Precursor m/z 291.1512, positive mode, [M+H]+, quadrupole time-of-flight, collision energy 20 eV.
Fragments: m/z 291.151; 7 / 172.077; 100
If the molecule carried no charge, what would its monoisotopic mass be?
290.1431
Ion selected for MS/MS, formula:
C16H20FN2O2+
Write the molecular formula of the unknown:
C16H19FN2O2
Rings/DBs:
8
Detected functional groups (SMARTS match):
amide, alcohol, benzene ring, indole, pyrrolidine
Best-matching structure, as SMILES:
CCn1cc(C(=O)N2CC(F)CC2CO)c2ccccc21
